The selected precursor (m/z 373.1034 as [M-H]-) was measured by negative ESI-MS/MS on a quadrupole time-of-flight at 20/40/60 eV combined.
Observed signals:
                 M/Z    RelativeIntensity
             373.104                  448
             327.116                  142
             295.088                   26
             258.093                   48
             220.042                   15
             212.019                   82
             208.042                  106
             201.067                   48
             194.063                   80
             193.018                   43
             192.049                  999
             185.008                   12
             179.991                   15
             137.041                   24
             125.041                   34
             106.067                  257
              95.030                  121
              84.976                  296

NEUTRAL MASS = 374.1100
FORMULA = C19H19FN2O3S
RDBE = 11
GROUPS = amide, methoxy, thioether, benzene ring, aryl fluoride
SMILES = COc1ccc(F)cc1C(=O)N1CSCC1C(=O)Nc1cccc(C)c1
